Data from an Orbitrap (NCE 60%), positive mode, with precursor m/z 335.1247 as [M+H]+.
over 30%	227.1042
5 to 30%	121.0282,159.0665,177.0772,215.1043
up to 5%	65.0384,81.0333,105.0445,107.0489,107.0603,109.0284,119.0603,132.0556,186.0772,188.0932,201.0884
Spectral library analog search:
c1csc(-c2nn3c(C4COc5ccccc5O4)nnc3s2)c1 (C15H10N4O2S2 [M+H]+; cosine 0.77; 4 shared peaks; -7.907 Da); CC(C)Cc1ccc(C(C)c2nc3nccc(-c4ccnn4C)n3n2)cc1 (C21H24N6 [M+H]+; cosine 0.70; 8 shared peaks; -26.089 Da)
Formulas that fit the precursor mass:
C17H14N6O2 (-1.2 ppm), C19H17F3O2 (-1.9 ppm), C9H16ClFN10O (-2.1 ppm), C25H15F (+4.9 ppm); 40 CHNOPSFCl formulas within 5 ppm
Give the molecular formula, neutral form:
C17H14N6O2
Annotated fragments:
227.1042 C11H11N6+, 215.1043 C10H11N6+, 201.0884 C9H9N6+, 121.0282 C7H5O2+, 65.0384 C5H5+
What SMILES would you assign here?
Cn1nccc1-c1ccnc2nc(C3COc4ccccc4O3)nn12
Q: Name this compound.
2-(2,3-dihydro-1,4-benzodioxin-2-yl)-7-(1-methyl-1H-pyrazol-5-yl)[1,2,4]triazolo[1,5-a]pyrimidine
